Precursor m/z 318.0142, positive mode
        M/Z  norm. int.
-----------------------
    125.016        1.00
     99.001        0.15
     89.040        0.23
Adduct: [M+H]+
Formula: C11H12ClN3O2S2
Smiles: n1c(NCc2ccccc2Cl)sc(S(N)(=O)=O)c1C
Instrument: Bruker timsTOF Pro 2
Collision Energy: 60 eV
Ccs: 168.0
